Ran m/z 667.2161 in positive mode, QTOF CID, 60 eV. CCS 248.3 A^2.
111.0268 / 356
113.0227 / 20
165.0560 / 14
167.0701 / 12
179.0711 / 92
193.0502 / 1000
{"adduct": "[2M+H]+", "neutral_mass": "333.1035", "formula": "C17H19NO4S", "precursor_ion": "C34H39N2O8S2+", "fragments": "193.0502 C10H9O4+; 179.0711 C10H11O3+; 111.0268 C6H7S+", "smiles": "COc1cc(C(=O)N(C)Cc2sccc2C)cc2c1OCCO2", "name": "8-methoxy-N-methyl-N-[(3-methylthiophen-2-yl)methyl]-2,3-dihydro-1,4-benzodioxine-6-carboxamide"}
